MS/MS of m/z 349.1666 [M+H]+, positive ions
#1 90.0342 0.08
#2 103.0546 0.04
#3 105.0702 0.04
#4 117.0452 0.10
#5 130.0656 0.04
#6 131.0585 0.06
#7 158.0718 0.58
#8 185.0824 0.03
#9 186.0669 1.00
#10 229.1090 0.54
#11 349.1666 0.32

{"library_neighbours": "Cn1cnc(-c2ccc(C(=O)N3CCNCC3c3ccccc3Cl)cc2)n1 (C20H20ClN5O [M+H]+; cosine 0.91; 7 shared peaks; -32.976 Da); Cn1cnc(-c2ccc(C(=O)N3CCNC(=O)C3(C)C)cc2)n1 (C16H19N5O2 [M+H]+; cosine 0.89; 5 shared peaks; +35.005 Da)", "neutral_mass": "348.1586", "candidate_formulas": "C20H20N4O2 (+2.0 ppm), C12H24N6O4S (+3.9 ppm), C12H24F4N4OS (-3.9 ppm); 63 CHNOPSFCl formulas within 10 ppm", "formula": "C20H20N4O2", "precursor_ion": "C20H21N4O2+", "smiles": "Cc1nnc(-c2ccc(C(=O)N3CCOCC3c3ccccc3)cc2)[nH]1", "instrument": "Bruker timsTOF Pro 2", "collision_energy": "stepped 20/40/60 eV", "ccs": "188.2"}
